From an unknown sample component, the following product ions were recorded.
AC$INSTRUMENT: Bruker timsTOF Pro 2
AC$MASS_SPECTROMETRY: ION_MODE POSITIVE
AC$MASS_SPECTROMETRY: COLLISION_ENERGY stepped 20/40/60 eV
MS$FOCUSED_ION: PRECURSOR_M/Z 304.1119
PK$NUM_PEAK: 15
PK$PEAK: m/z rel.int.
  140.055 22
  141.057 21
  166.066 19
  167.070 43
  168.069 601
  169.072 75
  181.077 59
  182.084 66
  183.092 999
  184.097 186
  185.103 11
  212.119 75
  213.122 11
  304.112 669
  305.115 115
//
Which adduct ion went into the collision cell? [M+H]+
How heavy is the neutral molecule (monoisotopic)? 303.1041
Parent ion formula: C15H18N3O2S+
Can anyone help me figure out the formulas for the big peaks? 212.119 C13H14N3+; 183.092 C12H11N2+; 182.084 C12H10N2+; 181.077 C12H9N2+; 168.069 C11H8N2+
Assign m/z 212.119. C13H14N3+
Determine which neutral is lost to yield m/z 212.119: C2H4O2S
Molecular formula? C15H17N3O2S
What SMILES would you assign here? Nc1ncccc1-c1cccc(CN2CCCS2(=O)=O)c1
